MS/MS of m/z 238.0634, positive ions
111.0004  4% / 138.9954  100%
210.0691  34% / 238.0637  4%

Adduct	[M+H-CH3OH]+
Neutral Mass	269.0819
Formula	C13H16ClNO3
Fragments	210.0691 C11H13ClNO+; 138.9954 C7H4ClO+; 111.0004 C6H4Cl+
Smiles	COC(=O)C(C)(C)CNC(=O)c1cccc(Cl)c1
Instrument	Bruker timsTOF Pro 2
Collision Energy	20 eV
Ccs	163.1
